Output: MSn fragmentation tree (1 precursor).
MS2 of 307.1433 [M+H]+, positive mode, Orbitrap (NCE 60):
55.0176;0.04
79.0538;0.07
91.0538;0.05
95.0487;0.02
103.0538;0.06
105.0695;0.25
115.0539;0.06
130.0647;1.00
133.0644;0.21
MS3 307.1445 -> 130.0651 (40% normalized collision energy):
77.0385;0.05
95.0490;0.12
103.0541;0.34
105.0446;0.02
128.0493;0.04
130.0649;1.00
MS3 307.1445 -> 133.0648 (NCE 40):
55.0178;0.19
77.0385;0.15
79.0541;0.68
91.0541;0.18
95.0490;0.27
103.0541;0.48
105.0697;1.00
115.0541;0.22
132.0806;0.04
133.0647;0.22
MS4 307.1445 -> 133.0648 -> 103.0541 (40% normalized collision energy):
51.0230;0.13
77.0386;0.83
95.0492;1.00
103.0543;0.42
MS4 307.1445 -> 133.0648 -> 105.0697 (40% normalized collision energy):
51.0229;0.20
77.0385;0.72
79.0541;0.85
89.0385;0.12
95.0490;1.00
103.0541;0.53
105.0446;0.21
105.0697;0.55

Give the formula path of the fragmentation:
C19H19N2O2+ -(C10H11NO2)-> C9H8N+
C19H19N2O2+ -(C10H10N2O)-> C9H9O+ -(CH2O)-> C8H7+
C19H19N2O2+ -(C10H10N2O)-> C9H9O+ -(CO)-> C8H9+
Which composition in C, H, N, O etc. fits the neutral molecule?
C19H18N2O2
Compound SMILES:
O=C(Cc1c[nH]c2ccccc12)NC1c2ccccc2CC1O
